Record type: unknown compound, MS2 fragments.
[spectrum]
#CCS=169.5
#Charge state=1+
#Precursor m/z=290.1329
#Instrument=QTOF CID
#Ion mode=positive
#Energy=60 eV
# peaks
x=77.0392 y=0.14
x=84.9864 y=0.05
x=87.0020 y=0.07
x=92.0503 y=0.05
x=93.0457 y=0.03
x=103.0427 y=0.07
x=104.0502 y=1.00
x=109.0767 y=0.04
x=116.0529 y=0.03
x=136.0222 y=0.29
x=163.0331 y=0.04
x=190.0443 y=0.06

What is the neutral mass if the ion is [M+H]+? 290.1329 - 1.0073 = 289.1256 Da.
26 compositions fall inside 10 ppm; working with C15H19N3OS (+2.6 ppm; RDBE 8).
Which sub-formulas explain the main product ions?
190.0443 C9H8N3S+, loss of C6H12O
92.0503 C6H6N+, loss of C9H14N2OS
87.0020 C2H3N2S+, loss of C13H17NO
84.9864 C2HN2S+, loss of C13H19NO
77.0392 C6H5+, loss of C9H15N3OS; phenyl
Parts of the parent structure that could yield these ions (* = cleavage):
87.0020 *c1nsc(*)n1
84.9864 *c1nsc(*)n1
77.0392 *c1ccccc1
The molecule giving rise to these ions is N1(c2nc(-c3ccccc3)ns2)CCC(OCC)CC1 (C15H19N3OS).
